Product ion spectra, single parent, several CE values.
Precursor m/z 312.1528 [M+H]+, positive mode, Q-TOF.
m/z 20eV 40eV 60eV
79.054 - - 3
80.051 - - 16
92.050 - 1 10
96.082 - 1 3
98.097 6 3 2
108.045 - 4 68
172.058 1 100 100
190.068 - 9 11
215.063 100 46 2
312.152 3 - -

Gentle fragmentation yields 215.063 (C9H9F2N2O2+) as the main ion, while stronger fragmentation makes 172.058 (C8H8F2NO+) the main ion.
fragments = 215.063 C9H9F2N2O2+, 172.058 C8H8F2NO+, 108.045 C6H6NO+
formula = C15H19F2N3O2
smiles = C=C1CCN(C(=O)NCc2cc(OCC(F)F)ccn2)CC1
name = N-{[4-(2,2-difluoroethoxy)pyridin-2-yl]methyl}-4-methylidenepiperidine-1-carboxamide
